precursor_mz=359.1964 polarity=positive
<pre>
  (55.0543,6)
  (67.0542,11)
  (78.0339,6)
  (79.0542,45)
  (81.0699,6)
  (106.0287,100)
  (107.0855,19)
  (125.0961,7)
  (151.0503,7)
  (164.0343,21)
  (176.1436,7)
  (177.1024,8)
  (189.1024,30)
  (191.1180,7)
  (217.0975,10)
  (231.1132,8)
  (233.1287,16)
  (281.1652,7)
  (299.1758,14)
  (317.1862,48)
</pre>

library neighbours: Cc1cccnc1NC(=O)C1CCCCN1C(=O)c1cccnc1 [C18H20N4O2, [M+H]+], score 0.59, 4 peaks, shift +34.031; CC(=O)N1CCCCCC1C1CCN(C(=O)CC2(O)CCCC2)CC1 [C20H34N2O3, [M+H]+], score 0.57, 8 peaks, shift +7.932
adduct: [M+H]+
candidate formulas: C20H26N2O4 (-0.4 ppm), C12H28ClFN6O3 (-1.2 ppm), C13H32ClN4O3P (-2.6 ppm), C13H23FN8O3 (+3.9 ppm), C18H31O5P (-5.0 ppm); 28 CHNOPSFCl formulas within 5 ppm
formula: C20H26N2O4
precursor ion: C20H27N2O4+
smiles: COC(=O)c1ccnc(C(=O)N2CC(C)(C)OC3(CC4CCC3C4)C2)c1
instrument: Orbitrap ID-X
collision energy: NCE 45
